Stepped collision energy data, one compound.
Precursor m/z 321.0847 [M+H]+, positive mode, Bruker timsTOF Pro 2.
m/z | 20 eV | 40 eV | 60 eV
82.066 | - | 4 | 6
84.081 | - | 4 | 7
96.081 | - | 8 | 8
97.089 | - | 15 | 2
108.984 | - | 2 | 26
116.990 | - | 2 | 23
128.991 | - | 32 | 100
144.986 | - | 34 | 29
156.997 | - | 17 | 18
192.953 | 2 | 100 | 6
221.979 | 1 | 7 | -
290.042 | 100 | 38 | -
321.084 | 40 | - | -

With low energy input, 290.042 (C12H14ClFNO2S+) is the prominent product ion; with high energy input, 128.991 (C6H3ClF+) is.
{"formula": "C13H18ClFN2O2S", "smiles": "CNCC1CCN(S(=O)(=O)c2ccc(F)cc2Cl)CC1", "name": "{[1-(2-chloro-4-fluorobenzenesulfonyl)piperidin-4-yl]methyl}(methyl)amine"}
